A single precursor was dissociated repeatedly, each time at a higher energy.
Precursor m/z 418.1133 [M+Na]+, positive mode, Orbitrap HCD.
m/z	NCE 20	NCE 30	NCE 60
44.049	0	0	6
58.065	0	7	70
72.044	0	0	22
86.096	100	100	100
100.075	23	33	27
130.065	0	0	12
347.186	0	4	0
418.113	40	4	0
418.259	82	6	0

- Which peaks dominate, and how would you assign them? 130.065 C9H8N+; 100.075 C5H10NO+; 72.044 C3H6NO+; 58.065 C3H8N+
- Candidate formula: C18H22ClN3O5
- Elucidated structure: COC(=O)CCC(NC(=O)NCCc1c[nH]c2ccc(Cl)cc12)C(=O)OC
